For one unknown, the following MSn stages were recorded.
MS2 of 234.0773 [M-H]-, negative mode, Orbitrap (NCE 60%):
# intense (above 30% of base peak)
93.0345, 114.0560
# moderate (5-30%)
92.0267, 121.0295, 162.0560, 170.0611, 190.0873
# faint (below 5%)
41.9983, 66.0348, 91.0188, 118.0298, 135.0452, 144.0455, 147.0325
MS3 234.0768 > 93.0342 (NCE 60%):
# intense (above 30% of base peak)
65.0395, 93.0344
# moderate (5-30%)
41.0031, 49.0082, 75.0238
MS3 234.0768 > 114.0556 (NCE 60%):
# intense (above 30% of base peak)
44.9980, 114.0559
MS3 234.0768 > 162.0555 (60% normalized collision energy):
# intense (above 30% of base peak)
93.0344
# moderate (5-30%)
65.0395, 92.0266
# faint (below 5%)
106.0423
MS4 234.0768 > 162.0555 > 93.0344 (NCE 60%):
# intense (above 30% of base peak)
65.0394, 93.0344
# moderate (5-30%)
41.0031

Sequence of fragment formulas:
C12H12NO4- -(C6H7NO3)-> C6H5O-
C12H12NO4- -(C7H4O2)-> C5H8NO2-
C12H12NO4- -(C3H4O2)-> C9H8NO2- -(C3H3NO)-> C6H5O-
1. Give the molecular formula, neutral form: C12H13NO4
2. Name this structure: 1-(2-hydroxybenzoyl)pyrrolidine-2-carboxylic acid
3. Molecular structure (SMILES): Oc1ccccc1C(=O)N1CCCC1C(=O)O
